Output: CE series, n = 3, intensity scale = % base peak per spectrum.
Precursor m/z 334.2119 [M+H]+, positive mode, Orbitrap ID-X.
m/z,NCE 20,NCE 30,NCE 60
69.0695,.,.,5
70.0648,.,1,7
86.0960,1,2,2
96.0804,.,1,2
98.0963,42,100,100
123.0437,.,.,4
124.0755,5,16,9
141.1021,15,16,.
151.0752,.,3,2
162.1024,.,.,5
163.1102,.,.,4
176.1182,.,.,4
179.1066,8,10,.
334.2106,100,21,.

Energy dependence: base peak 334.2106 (C18H28N3O3+) at low CE -> 98.0963 (C6H12N+) at high CE.
Question: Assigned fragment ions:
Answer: 141.1021 C7H13N2O+; 124.0755 C7H10NO+; 98.0963 C6H12N+
Question: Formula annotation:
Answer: C18H27N3O3
Question: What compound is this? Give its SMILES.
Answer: CCOc1ccc(C=NNC(=O)CN2CCCCC2)cc1OCC
